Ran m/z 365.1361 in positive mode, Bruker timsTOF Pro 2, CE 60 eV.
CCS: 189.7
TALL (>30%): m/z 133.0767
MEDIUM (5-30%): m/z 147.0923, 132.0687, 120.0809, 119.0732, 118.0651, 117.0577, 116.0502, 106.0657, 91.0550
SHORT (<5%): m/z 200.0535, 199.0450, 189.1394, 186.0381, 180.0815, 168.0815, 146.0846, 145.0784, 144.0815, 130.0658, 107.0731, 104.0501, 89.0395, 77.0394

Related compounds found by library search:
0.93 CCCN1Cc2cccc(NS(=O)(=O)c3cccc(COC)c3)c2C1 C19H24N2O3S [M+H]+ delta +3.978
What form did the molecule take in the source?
[M+H]+
Anyone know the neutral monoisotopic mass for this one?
364.1279
Candidate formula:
C18H24N2O2S2
Determine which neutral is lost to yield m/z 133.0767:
C10H16O2S2
Is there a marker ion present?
91.0550 = benzyl/tropylium
Structure, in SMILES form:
CCCCN1Cc2cccc(NS(=O)(=O)c3ccc(CC)s3)c2C1
